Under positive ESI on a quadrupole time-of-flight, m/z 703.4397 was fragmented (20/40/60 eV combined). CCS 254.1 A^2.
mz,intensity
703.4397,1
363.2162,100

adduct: [2M+Na]+
formula: C20H28N4O
